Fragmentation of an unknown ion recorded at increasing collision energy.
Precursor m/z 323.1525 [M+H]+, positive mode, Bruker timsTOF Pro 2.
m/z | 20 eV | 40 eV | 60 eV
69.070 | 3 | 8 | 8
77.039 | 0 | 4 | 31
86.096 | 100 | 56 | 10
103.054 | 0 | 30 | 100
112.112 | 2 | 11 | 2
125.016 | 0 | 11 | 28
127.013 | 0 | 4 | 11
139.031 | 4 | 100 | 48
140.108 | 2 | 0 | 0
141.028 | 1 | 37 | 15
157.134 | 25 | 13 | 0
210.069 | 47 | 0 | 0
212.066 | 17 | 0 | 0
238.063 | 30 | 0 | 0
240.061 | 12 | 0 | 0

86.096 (C5H12N+) is most intense at low collision energy but is overtaken by 103.054 (C8H7+) at high collision energy.
Deduce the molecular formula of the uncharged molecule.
C17H23ClN2O2
Molecular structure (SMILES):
CC(NC(=O)CCc1ccccc1Cl)C(=O)NC1CCCC1
